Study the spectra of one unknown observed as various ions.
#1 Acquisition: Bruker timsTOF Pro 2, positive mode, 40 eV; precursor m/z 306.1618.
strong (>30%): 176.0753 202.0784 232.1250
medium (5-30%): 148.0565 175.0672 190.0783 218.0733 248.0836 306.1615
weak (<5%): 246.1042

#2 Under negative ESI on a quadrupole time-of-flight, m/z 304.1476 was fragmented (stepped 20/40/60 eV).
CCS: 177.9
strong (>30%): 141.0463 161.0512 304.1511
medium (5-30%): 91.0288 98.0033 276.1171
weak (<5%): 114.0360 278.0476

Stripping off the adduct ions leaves 305.1545 from 306.1618 as [M+H]+, 305.1549 from 304.1476 as [M-H]-.
What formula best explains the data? C16H20FN3O2
Identify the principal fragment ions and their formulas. from the [M+H]+ precursor, 248.0836 C12H11FN3O2+, 232.1250 C13H15FN3+, 218.0733 C11H9FN3O+, 202.0784 C11H9FN3+, 176.0753 C10H9FN2+
Best-matching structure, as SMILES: CCOC(CC)C(=O)NCc1ccc(-n2ccnc2)c(F)c1
Known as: 2-ethoxy-N-{[3-fluoro-4-(1H-imidazol-1-yl)phenyl]methyl}butanamide
